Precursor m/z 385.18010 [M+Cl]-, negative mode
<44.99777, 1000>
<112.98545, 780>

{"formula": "C21H26N4O", "instrument": "Orbitrap ID-X", "collision_energy": "NCE 15/20/60 merged"}
